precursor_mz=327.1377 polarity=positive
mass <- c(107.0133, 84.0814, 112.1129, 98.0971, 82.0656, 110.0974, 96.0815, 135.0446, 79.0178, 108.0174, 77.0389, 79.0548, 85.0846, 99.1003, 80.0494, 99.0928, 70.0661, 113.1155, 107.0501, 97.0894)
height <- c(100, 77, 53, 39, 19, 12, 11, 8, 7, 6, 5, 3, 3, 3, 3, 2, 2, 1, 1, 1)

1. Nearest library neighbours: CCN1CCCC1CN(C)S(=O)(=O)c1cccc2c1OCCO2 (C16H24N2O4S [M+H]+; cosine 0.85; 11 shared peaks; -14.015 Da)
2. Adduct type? [M+H]+
3. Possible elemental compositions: C15H22N2O4S (+1.2 ppm), C7H18F4N6O4 (-6.6 ppm), C17H20F2O4 (-7.8 ppm), C12H24Cl2N4O2 (+8.6 ppm); 53 CHNOPSFCl formulas within 10 ppm
4. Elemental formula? C15H22N2O4S
5. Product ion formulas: 112.1129 C7H14N+, 107.0133 C6H3O2+, 84.0814 C5H10N+
6. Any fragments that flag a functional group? 84.0814 = tetrahydropyridinium (piperidine type), 77.0389 = phenyl
7. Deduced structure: CCN1CCCC(NS(=O)(=O)c2cccc3c2OCCO3)C1
8. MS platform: Bruker timsTOF Pro 2
9. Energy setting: 60 eV
10. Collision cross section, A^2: 177.7
